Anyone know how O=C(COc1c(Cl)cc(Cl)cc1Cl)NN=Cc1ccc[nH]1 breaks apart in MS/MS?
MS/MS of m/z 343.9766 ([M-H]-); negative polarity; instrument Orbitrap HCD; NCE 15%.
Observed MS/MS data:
strong (>30%): 194.9172
medium (5-30%): 179.0280
weak (<5%): 251.9387
